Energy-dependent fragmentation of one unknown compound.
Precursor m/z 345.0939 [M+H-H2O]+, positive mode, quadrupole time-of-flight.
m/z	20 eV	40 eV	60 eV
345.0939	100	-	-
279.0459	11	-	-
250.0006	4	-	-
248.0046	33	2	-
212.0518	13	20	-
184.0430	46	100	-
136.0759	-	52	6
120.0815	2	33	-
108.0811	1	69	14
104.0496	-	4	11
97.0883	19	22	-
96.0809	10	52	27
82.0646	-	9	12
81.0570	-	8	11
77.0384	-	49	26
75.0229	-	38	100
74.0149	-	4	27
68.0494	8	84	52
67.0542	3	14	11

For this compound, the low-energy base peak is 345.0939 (C14H21N2O4S2+) and the high-energy base peak is 75.0229 (C6H3+).
MolecularFormula: C14H22N2O5S2
Q: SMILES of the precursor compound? CN(C)S(=O)(=O)c1ccc(S(=O)(=O)N(C)CC2(CO)CC2)cc1
